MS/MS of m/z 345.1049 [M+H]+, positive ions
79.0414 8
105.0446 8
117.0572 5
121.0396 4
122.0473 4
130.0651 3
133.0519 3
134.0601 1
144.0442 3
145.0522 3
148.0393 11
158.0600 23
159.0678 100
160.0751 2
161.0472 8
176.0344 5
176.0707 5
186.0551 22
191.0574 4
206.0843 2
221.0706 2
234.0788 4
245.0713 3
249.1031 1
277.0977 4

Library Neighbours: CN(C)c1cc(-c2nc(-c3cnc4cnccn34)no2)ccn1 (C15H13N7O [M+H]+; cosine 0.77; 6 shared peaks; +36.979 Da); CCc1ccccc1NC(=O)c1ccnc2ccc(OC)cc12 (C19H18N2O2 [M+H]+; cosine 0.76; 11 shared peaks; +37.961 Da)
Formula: C18H14F2N2O3
Smiles: COc1ccc2nccc(C(=O)Nc3cccc(OC(F)F)c3)c2c1
Instrument: Orbitrap ID-X
Collision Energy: NCE 60%
